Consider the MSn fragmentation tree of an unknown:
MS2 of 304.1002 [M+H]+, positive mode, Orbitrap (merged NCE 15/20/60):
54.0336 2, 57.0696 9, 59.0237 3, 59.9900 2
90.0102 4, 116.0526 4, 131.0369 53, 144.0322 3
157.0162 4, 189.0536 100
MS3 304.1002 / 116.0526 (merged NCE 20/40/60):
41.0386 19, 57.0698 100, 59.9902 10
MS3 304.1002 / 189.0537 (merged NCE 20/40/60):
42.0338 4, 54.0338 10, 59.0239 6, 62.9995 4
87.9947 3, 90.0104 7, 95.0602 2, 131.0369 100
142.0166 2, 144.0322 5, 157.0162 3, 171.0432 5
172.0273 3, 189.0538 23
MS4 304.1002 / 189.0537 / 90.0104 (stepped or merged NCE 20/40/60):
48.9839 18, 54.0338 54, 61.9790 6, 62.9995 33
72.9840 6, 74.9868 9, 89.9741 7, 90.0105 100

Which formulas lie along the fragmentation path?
C11H19ClN5OS+, minus C6H9ClN4O gives C5H10NS+
C11H19ClN5OS+, minus C5H9NS gives C6H10ClN4O+
1. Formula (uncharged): C11H18ClN5OS
2. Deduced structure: CCCCNC(=S)NNC(=O)c1c(Cl)c(C)nn1C
